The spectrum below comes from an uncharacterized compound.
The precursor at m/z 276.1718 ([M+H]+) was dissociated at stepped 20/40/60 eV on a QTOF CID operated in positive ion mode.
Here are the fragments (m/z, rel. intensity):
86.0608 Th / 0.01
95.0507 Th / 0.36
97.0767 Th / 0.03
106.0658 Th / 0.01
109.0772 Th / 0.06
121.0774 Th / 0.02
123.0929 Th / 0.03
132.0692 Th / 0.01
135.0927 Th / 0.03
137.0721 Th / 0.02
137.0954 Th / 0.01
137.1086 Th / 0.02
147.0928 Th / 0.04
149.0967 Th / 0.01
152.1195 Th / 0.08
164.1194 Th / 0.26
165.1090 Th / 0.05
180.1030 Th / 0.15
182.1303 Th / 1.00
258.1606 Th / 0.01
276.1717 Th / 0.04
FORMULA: C15H21N3O2
SMILES: Cc1c(C2OCCC2NC(=O)C=C2CCC2)cnn1C
